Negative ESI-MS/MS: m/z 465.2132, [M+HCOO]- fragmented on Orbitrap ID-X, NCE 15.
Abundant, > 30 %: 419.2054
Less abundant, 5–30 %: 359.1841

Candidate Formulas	C23H32O7 (+0.5 ppm), C14H34F2N6O2S2 (-0.7 ppm), C21H34F2O4S (+1.0 ppm), C19H36F4OS2 (+1.5 ppm), C20H24N10O (+3.7 ppm); 55 CHNOPSFCl formulas within 5 ppm
Formula	C23H32O7
Precursor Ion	C24H33O9-
Rdbe	8
Groups	ester, phenol, alcohol, methoxy, benzene ring
Smiles	COC(=O)C1(C)CCC(O)C2(C)c3cc(O)c(C(C)C)cc3C(O)C(OC(C)=O)C12
